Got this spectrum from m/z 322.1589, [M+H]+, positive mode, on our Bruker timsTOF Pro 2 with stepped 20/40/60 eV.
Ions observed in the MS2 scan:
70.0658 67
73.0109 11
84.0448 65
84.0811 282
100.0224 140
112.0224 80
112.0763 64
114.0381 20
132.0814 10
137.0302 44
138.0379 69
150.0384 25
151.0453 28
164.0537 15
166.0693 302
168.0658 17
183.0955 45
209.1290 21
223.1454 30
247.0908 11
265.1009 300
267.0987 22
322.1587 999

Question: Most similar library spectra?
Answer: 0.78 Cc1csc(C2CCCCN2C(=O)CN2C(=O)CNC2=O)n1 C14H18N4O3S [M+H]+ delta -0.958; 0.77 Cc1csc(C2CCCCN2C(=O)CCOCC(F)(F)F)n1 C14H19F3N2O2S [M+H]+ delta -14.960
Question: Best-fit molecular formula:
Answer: C16H23N3O2S
Question: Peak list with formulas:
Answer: 265.1009 C13H17N2O2S+, 166.0693 C9H12NS+, 112.0224 C5H6NS+, 100.0224 C4H6NS+, 84.0811 C5H10N+
Question: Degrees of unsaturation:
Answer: 7
Question: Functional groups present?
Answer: amide, lactam, piperidine, thiazole
Question: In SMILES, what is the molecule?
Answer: CCN1CC(C(=O)N2CCCCC2c2nc(C)cs2)CC1=O
Question: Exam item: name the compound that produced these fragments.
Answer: 1-ethyl-4-[2-(4-methyl-1,3-thiazol-2-yl)piperidine-1-carbonyl]pyrrolidin-2-one
